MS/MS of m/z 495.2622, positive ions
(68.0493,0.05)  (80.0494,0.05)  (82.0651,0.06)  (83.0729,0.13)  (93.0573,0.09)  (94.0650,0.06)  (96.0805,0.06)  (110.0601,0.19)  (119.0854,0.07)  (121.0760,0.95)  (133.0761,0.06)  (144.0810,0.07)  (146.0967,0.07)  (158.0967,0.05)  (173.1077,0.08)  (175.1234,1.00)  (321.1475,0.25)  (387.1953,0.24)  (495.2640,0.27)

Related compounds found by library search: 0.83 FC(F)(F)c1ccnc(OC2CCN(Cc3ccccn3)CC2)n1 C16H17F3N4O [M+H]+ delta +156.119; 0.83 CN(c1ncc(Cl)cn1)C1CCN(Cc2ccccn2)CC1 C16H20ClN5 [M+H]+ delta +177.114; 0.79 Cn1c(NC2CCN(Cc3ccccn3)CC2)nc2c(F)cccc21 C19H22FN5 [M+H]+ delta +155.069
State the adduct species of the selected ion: [M+H]+
Possible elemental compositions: C17H32F6N8O2 (-0.6 ppm), C28H30N8O (+1.3 ppm), C16H39FN6O8S (+3.1 ppm); 100 CHNOPSFCl formulas within 5 ppm
So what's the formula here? C28H30N8O
Fragment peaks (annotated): 387.1953 C22H23N6O+, 321.1475 C17H17N6O+, 175.1234 C11H15N2+, 121.0760 C7H9N2+, 83.0729 C5H9N+
SMILES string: c1cncc(CN2CCC(n3ncc4c(N5CCOCC5)nc(-c5ccc6[nH]ccc6c5)nc43)CC2)c1
Which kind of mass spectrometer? Orbitrap ID-X
CE: NCE 20/45/60 merged
